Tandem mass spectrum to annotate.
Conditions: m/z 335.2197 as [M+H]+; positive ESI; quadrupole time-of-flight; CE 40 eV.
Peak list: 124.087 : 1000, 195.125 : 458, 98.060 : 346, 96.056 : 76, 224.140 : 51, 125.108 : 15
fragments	195.125 C9H15N4O+; 124.087 C6H10N3+; 98.060 C5H8NO+
formula	C16H26N6O2
rdbe	7
groups	amide; tertiary amine; nitrile; morpholine
smiles	C1C(c2nncn2CC)OCCN1CC(=O)N(CC)CC(C)C#N
